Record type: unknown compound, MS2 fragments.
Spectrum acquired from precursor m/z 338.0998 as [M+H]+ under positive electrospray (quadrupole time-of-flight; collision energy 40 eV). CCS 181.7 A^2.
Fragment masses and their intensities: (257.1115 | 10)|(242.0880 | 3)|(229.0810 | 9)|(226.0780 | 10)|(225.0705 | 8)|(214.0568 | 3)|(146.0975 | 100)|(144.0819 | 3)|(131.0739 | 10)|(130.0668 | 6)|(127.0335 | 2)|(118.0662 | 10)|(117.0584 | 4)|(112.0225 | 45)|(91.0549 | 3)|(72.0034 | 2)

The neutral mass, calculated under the [M+H]+ assumption, is 338.0998 - 1.0073 = 337.0925 Da.
Elemental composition C15H19N3O2S2 (+1.9 ppm, RDBE 8), picked from 82 formulas within 10 ppm.
Proposed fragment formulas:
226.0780 C10H14N2O2S+, loss of C5H6NS
225.0705 C10H13N2O2S+, loss of C5H7NS
146.0975 C10H12N+, loss of C5H8N2O2S2
144.0819 C10H10N+, loss of C5H10N2O2S2
131.0739 C9H9N+, loss of C6H11N2O2S2
118.0662 C8H8N+, loss of C7H12N2O2S2
117.0584 C8H7N+, loss of C7H13N2O2S2
112.0225 C5H6NS+, loss of C10H14N2O2S
91.0549 C7H7+, loss of C8H13N3O2S2; benzyl/tropylium
These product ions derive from Cc1csc(CNS(=O)(=O)c2ccc3c(c2)N(C)CCC3)n1, molecular formula C15H19N3O2S2.
